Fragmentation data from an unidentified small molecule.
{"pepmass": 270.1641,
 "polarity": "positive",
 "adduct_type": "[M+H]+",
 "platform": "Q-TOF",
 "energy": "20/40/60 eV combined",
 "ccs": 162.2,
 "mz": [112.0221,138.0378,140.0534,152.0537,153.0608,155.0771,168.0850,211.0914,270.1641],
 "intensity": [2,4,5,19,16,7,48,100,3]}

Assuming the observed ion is [M+H]+, M is 270.1641 - 1.0073 = 269.1568 Da.
Even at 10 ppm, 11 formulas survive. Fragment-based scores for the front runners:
C13H23N3OS +2.4 ppm, 92%
C8H18F3N7 -2.8 ppm, 0%
C18H20FN -4.3 ppm, 0%
C10H21F2N3O3 +6.4 ppm, 0%
C9H23N3O6 -6.9 ppm, 0%
The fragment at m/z 140.0534 argues against C8H18F3N7, since only C13H23N3OS gives a fit, namely C7H10NS+.
Fragment-based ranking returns C13H23N3OS; error = +2.4 ppm, RDBE = 4.
Fragment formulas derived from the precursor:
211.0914 C10H15N2OS+, loss of C3H9N
168.0850 C9H14NS+, loss of C4H10N2O
155.0771 C8H13NS+, loss of C5H11N2O
153.0608 C8H11NS+, loss of C5H13N2O
152.0537 C8H10NS+, loss of C5H14N2O
140.0534 C7H10NS+, loss of C6H14N2O
138.0378 C7H8NS+, loss of C6H16N2O
Product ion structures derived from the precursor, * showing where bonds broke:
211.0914 *C(=O)NCCc1nc(C(C)(C)C)cs1
168.0850 *CCc1nc(C(C)(C)C)cs1
155.0771 *Cc1nc(C(C)(C)C)cs1
153.0608 *Cc1nc(C(C)(C)C)cs1
Structure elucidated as CCN(C)C(=O)NCCc1nc(C(C)(C)C)cs1; its formula is C13H23N3OS.
